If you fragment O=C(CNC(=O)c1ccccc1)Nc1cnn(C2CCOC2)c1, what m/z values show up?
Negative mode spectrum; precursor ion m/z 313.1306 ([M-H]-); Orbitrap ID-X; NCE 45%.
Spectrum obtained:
big peaks, > 30 %: 160.040 [C9H6NO2-] | mid-size peaks, 5–30 %: 313.129 [C16H17N4O3-], 235.082 [C10H11N4O3-], 215.069, 163.063, 134.060 [C8H8NO-], 120.045 [C7H6NO-], 116.050 [C8H6N-], 108.020 [C4H2N3O-], 83.024 [C3H3N2O-], 81.033 [C3H3N3-], 41.998 [CNO-]
